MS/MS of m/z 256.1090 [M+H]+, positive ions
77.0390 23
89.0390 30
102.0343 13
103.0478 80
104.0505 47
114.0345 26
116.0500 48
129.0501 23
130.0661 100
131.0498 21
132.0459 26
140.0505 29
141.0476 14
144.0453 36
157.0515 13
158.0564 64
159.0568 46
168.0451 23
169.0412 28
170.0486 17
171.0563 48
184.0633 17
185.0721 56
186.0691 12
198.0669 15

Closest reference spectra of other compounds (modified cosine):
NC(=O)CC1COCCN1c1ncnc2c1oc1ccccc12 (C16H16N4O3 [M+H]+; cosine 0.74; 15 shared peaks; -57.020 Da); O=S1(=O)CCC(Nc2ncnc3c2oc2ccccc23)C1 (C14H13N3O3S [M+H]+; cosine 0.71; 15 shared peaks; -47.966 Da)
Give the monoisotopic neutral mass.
255.1008
Determine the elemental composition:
C14H13N3O2
Annotated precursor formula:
C14H14N3O2+
Which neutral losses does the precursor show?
C4H9NO (morpholine) to 169.0412
What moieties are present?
benzene ring, morpholine, furan, pyrimidine
2D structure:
c1ccc2c(c1)oc1c(N3CCOCC3)ncnc12
Record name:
6-(morpholin-4-yl)-8-oxa-3,5-diazatricyclo[7.4.0.0,2,7]trideca-1(9),2(7),3,5,10,12-hexaene
MS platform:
Bruker timsTOF Pro 2
Which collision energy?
60 eV
